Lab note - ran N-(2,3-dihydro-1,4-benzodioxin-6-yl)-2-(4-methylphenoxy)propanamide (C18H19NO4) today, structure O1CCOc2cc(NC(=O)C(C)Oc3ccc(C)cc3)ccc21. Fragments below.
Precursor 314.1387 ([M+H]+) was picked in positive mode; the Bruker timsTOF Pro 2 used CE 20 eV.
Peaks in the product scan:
107.0860 4
135.0812 89
151.0634 5
152.0713 42
161.0599 6
163.0761 8
178.0869 28
206.0817 100
314.1386 23
Ion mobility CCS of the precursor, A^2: 179.0
